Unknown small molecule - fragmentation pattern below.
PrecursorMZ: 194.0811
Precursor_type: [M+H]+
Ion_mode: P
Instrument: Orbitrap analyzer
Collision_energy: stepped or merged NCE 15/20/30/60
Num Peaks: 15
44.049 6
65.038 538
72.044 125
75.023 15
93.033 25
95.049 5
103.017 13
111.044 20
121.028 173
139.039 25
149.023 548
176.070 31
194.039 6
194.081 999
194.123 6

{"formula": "C10H11NO3", "smiles": "c1c(C(=O)O)cccc1C(=O)N(C)C", "name": "3-(dimethylcarbamoyl)benzoic acid"}
